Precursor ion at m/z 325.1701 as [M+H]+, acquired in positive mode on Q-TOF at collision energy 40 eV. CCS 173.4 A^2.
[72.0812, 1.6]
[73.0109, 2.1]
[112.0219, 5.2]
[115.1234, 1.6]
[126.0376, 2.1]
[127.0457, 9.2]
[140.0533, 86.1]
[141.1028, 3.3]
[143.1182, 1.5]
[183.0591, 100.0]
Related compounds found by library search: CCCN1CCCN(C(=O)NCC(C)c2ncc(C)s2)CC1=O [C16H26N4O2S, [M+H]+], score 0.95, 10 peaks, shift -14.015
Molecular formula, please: C15H24N4O2S
Structure, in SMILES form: CCN1CCCN(C(=O)NCC(C)c2ncc(C)s2)CC1=O
